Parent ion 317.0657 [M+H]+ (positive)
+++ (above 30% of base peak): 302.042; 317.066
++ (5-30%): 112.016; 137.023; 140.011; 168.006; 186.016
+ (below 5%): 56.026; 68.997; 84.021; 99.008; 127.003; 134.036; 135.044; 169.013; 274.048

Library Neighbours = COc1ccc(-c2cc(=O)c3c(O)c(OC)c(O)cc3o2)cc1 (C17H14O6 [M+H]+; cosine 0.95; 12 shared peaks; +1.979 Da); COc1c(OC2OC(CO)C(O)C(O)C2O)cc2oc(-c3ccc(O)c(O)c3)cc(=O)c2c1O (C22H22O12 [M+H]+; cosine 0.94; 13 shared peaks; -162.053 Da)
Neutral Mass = 316.0583
Formula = C16H12O7
Fragments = 302.042 C15H10O7+
Class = O-methylated flavonoids
Groups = phenol; methoxy; benzene ring
Name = 6-Methoxyluteolin
Smiles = COc1c(O)cc2oc(-c3ccc(O)c(O)c3)cc(=O)c2c1O
Reported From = Salvia rosmarinus, Aloysia citrodora, Tanacetum parthenium, Phyla nodiflora, among others
Instrument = Orbitrap ID-X
Collision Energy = NCE 20/45/60 merged
